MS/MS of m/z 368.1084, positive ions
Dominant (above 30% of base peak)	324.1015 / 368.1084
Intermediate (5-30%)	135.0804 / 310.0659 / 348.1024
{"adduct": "[M+H]+", "formula": "C17H14BF4NO3", "fragments": "348.1024 C17H14BF3NO3+; 310.0659 C14H9BF4NO2+; 135.0804 C9H11O+", "groups": "amide, benzene ring, trifluoromethyl, aryl fluoride", "name": "Acoziborole", "smiles": "CC1(C)OB(O)c2cc(NC(=O)c3ccc(F)cc3C(F)(F)F)ccc21", "instrument": "Orbitrap ID-X", "collision_energy": "NCE 20%"}
